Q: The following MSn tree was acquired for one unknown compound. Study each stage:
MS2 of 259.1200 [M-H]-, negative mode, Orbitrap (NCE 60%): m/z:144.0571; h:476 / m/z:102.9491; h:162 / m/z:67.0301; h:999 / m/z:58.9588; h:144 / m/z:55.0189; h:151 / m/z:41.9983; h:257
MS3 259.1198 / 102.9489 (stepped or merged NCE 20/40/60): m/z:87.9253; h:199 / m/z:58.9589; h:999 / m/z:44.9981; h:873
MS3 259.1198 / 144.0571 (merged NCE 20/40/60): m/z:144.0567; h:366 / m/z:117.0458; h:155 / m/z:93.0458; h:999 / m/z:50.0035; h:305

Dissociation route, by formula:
C13H15N4O2-, minus C5H9NO2 gives C8H6N3-
1. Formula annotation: C13H16N4O2
2. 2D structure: COC(C)C(=O)NCc1ccnc(-n2ccnc2)c1
